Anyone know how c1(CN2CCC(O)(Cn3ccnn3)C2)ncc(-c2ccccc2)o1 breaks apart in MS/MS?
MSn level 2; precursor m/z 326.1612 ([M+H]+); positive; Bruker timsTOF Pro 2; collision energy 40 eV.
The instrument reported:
# abundant (above 30% of base peak)
103.055
# less abundant (5-30%)
158.061, 181.109, 96.081, 112.076
# low abundance (below 5%)
77.039, 82.066, 105.033
CCS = 175.2
